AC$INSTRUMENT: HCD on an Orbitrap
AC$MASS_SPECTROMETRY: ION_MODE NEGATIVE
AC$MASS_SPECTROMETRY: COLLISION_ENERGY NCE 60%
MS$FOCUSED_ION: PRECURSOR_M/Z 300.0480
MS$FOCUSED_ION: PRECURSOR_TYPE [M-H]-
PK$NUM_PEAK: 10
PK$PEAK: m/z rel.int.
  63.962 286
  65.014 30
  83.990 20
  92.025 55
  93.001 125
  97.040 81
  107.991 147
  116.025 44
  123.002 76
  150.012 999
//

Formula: C11H15N3O3S2. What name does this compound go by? N-[5-(5-ETHYL-1,3,4-OXADIAZOL-2-YL)-2-METHYLTHIOPHEN-3-YL]ETHANE-1-SULFONAMIDE. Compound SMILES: CCc1nnc(-c2cc(NS(=O)(=O)CC)c(C)s2)o1.
